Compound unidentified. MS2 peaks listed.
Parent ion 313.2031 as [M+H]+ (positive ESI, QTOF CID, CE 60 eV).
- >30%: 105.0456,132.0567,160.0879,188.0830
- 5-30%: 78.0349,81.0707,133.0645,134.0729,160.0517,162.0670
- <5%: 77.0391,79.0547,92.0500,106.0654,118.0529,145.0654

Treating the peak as [M+H]+ leaves a neutral of 313.2031 - 1.0073 = 312.1958 Da.
There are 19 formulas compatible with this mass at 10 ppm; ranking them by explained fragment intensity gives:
C18H24N4O +2.6 ppm, 100%
C11H21FN10 +7.5 ppm, 75%
C8H22F2N10O +3.9 ppm, 39%
m/z 188.0830: C10H10N3O+ (C18H24N4O); unassigned (C11H21FN10).
On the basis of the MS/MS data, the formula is C18H24N4O (+2.6 ppm; 9 rings and double bonds).
Diagnostic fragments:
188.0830 C10H10N3O+, loss of C8H15N
160.0879 C9H10N3+, loss of C9H15NO
160.0517 C8H6N3O+, loss of C10H19N
134.0729 C7H8N3+, loss of C11H17NO
133.0645 C9H9O+, loss of C9H16N4
132.0567 C7H6N3+, loss of C11H19NO
78.0349 C5H4N+, loss of C13H21N3O
Taken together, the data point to C1CCC2(C1)CCN(C(=O)c1cc3cnn(CC)c3nc1C)C2 (C18H24N4O).
